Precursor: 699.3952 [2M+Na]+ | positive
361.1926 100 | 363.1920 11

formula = C18H30N2O2S
precursor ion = C36H60N4NaO4S2+
instrument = Bruker timsTOF Pro 2
collision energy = 60 eV
ccs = 259.5
